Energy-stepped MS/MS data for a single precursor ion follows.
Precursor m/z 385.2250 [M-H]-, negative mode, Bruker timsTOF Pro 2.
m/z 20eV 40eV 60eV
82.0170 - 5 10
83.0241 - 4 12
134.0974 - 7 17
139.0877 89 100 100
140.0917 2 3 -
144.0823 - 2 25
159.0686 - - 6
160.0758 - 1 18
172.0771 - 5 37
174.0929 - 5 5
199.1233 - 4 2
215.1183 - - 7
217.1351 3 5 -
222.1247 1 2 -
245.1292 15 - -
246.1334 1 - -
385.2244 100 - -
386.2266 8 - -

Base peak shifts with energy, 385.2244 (C21H29N4O3-) first, then 139.0877 (C7H11N2O-) at the top of the ramp.
{"fragments": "245.1292 C14H17N2O2-, 172.0771 C11H10NO-, 160.0758 C10H10NO-, 144.0823 C10H10N-, 139.0877 C7H11N2O-, 134.0974 C9H12N-, 83.0241 C3H3N2O-, 82.0170 C3H2N2O-", "formula": "C21H30N4O3", "smiles": "c1(C(C)(C)C)cc(NC(=O)CN(C)CC(=O)Nc2c(C)cc(C)cc2C)on1"}
